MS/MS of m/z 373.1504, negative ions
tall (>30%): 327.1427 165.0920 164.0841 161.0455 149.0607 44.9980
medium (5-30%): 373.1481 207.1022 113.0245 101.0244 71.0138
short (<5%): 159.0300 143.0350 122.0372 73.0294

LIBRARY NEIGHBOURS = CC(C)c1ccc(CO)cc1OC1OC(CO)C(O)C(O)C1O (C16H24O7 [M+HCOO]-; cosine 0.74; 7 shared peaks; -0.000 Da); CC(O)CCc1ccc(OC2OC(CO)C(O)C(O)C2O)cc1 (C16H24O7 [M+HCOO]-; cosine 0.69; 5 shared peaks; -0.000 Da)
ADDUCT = [M+HCOO]-
CANDIDATE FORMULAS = C16H24O7 (0.0 ppm), C12H20F4N4O2 (-0.1 ppm), C14H30Cl2N2S (+4.6 ppm); 26 CHNOPSFCl formulas within 5 ppm
FORMULA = C16H24O7
DIAGNOSTIC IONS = 113.0245 = hexuronic-acid or hexose ring fragment
CLASS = Carbohydrates and carbohydrate conjugates
NP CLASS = Terpenoids > Monoterpenoids
SMILES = Cc1cc(O)c(C(C)C)cc1OC1OC(CO)C(O)C(O)C1O
NAME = Zataroside B
REPORTED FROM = Origanum vulgare, Origanum syriacum
INSTRUMENT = Orbitrap ID-X
COLLISION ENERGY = NCE 15/20/60 merged
